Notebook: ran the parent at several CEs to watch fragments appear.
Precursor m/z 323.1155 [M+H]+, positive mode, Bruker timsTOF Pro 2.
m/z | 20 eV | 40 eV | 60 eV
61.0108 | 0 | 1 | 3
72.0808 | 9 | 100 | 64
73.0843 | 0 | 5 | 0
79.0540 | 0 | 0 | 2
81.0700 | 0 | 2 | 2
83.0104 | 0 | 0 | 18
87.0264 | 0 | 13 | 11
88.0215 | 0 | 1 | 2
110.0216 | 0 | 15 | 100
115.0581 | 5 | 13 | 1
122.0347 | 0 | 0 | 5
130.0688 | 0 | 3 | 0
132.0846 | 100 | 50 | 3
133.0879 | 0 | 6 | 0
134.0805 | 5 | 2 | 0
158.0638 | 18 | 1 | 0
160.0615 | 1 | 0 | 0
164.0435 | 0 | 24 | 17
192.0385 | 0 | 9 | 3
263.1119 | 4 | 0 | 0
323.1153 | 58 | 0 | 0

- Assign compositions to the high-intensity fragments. 164.0435 C5H5F3N3+, 158.0638 C7H12NOS+, 132.0846 C6H14NS+, 115.0581 C6H11S+, 87.0264 C4H7S+, 83.0104 C2H2F3+, 72.0808 C4H10N+
- Formula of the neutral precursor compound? C12H17F3N4OS
- Structure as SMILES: CC1(C)CN(C(=O)Nc2cnn(CC(F)(F)F)c2)CCS1
